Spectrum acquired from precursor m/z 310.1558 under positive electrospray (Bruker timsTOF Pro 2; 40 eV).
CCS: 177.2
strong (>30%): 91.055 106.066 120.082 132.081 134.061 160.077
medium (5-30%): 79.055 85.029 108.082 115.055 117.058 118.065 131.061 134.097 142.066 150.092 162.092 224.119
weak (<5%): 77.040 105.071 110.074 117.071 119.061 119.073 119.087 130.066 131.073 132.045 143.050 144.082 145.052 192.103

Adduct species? [M+H]+. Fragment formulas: 160.077 C10H10NO+, 150.092 C9H12NO+, 134.061 C8H8NO+, 132.081 C9H10N+, 120.082 C8H10N+, 106.066 C7H8N+, 91.055 C7H7+, 85.029 C4H5O2+. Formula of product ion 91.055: C7H7+. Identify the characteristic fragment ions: 91.055 = benzyl/tropylium. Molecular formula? C18H19N3O2. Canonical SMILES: COCCC(=O)Nc1cccc(Cn2cnc3ccccc32)c1.
